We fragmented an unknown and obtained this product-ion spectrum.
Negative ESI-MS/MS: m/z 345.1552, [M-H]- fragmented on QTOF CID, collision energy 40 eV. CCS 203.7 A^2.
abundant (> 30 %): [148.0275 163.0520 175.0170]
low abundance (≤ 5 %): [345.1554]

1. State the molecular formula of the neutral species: C17H22N4O4
2. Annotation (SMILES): CN(C)C(=O)N1CCC(C(=O)Nc2ccc3c(c2)oc(=O)n3C)CC1
3. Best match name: N1,N1-dimethyl-N4-(3-methyl-2-oxo-2,3-dihydro-1,3-benzoxazol-6-yl)piperidine-1,4-dicarboxamide
